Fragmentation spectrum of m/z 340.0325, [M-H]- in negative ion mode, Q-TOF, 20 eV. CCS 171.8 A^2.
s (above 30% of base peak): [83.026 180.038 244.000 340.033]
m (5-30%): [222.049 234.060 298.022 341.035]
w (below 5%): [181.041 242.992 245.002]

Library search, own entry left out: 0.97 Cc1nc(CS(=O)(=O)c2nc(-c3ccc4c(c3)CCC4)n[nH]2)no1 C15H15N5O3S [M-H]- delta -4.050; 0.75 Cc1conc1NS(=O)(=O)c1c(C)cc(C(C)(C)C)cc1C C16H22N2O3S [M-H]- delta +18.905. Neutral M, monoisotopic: 341.0394. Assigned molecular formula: C12H9F2N5O3S. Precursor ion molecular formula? C12H8F2N5O3S-. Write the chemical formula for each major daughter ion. 298.022 C10H6F2N5O2S-, 244.000 C8H4F2N3O2S-, 180.038 C8H4F2N3-. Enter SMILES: Cc1nc(CS(=O)(=O)c2nc(-c3cc(F)cc(F)c3)n[nH]2)no1.
